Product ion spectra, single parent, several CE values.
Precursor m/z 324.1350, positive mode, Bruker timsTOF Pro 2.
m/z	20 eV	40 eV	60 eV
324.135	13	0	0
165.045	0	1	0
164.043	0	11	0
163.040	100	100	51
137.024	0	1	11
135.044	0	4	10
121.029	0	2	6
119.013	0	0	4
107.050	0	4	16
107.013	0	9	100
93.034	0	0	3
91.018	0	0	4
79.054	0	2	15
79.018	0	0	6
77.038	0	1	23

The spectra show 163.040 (C9H7O3+) as the strongest signal at low energy, with 107.013 (C6H3O2+) taking its place at high energy.
1. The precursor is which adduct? [M+H]+
2. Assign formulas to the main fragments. 163.040 C9H7O3+, 137.024 C7H5O3+, 107.050 C7H7O+, 107.013 C6H3O2+, 79.054 C6H7+, 77.038 C6H5+
3. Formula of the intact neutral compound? C18H17N3O3
4. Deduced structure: N#CCCN(Cc1ccccn1)C(=O)c1cccc2c1OCCO2
